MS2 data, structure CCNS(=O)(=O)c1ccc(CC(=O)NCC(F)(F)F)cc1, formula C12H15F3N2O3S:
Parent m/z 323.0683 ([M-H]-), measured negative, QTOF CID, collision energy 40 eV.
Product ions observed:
mz,intensity
68.9957,5
90.0474,18
106.0426,9
107.0047,22
154.0095,100
198.0598,16
224.0401,15
235.0545,10
